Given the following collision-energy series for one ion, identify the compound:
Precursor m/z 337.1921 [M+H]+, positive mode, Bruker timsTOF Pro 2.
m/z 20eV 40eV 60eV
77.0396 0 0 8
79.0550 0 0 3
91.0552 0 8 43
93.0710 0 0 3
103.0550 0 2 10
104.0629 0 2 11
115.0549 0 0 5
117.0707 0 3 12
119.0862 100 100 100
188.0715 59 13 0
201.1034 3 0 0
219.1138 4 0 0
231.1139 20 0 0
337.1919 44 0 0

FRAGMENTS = 231.1139 C13H15N2O2+, 188.0715 C11H10NO2+, 119.0862 C9H11+, 117.0707 C9H9+, 104.0629 C8H8+, 103.0550 C8H7+, 91.0552 C7H7+
FORMULA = C21H24N2O2
SMILES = Cc1cccc(C)c1CN(C)C(=O)c1cccc(NC(=O)C2CC2)c1
NAME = 3-cyclopropaneamido-N-[(2,6-dimethylphenyl)methyl]-N-methylbenzamide
